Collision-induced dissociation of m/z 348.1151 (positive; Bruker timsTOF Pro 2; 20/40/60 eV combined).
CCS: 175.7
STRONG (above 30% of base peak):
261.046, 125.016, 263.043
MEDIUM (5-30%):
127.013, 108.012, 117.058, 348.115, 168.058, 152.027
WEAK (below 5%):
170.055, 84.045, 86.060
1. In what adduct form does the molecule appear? [M+H]+
2. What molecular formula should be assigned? C14H22ClN3O3S
3. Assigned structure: CN(C)C(CNS(=O)(=O)N1CCOCC1)c1ccccc1Cl
